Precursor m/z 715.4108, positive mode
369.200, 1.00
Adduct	[2M+Na]+
Formula	C17H26N6O2
Instrument	Bruker timsTOF Pro 2
Collision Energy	40 eV
Ccs	263.8
